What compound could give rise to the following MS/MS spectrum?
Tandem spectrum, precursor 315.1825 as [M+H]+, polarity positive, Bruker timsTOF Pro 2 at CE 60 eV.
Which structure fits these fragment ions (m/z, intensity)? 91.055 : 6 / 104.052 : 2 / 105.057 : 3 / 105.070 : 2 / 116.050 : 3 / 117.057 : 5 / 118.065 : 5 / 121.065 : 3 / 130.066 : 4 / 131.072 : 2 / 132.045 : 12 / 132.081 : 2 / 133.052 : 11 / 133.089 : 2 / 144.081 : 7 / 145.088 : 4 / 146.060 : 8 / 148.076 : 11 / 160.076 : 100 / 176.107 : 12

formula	C17H22N4O2
smiles	COc1cccc2c1N(CC(=O)Nc1cc(C)nn1C)CCC2
